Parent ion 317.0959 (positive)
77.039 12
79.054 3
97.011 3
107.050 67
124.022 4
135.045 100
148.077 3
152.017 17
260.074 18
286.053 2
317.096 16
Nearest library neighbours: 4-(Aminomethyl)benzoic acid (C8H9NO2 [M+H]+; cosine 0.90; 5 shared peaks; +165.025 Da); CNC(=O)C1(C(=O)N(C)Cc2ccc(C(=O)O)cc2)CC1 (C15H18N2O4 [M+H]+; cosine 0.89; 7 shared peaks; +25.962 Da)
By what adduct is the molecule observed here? [M+H]+
Which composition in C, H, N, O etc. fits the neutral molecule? C16H16N2O3S
Which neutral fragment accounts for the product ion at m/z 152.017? C9H11NO2
Anyone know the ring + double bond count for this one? 10
Elucidated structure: C(=O)(c1csc(C2CC2)n1)N(C)Cc1ccc(C(=O)O)cc1
What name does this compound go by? 4-{[1-(2-cyclopropyl-1,3-thiazol-4-yl)-N-methylformamido]methyl}benzoic acid
MS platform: Bruker timsTOF Pro 2
Collision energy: stepped 20/40/60 eV
CCS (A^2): 177.4
